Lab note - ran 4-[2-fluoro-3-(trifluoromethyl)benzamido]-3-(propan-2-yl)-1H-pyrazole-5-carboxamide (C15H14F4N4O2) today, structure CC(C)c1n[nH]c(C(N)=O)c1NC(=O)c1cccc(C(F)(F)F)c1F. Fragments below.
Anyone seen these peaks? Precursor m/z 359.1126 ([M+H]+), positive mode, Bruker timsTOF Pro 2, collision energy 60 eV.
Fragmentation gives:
-----
191.0119:1000
163.0174:531
178.0619:316
282.0655:200
260.0258:57
205.0206:39
105.0458:34
107.0489:32
-----
